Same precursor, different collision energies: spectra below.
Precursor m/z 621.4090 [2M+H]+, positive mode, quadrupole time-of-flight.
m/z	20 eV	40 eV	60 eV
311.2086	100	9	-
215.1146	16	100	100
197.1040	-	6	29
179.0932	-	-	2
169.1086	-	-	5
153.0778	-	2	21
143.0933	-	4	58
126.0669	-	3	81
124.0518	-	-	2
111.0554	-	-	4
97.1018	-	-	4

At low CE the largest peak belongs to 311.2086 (C15H27N4O3+); by high CE, 215.1146 (C8H15N4O3+) is largest.
FORMULA	C15H26N4O3
SMILES	CC(OC1CCCCCC1)C(=O)NCCCc1nc(=O)[nH][nH]1
